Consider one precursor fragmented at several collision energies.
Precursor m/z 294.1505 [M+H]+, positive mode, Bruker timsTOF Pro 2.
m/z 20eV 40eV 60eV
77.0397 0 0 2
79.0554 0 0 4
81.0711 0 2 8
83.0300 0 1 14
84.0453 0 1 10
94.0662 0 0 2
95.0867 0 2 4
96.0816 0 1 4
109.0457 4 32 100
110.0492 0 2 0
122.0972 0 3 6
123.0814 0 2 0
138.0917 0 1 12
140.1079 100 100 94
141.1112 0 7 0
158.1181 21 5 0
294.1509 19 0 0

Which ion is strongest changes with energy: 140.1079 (C8H14NO+) at the low end, 109.0457 (C7H6F+) at the high end.
{"fragments": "158.1181 C8H16NO2+, 140.1079 C8H14NO+, 138.0917 C8H12NO+, 109.0457 C7H6F+, 84.0453 C4H6NO+", "formula": "C16H20FNO3", "smiles": "O=C(O)CCC1CCCCN1C(=O)Cc1ccc(F)cc1"}
